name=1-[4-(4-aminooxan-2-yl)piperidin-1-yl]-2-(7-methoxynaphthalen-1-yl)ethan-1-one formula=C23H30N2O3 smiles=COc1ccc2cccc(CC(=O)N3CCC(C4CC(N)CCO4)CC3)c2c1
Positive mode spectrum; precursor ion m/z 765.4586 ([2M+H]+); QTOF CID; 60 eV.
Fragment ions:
S > 30 % | 185.1651 366.2060 383.2337
M 5–30 % | 168.1386 171.0810 310.1795 312.1575
W ≤ 5 % | 114.0920 225.1285
Ion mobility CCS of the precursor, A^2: 269.2
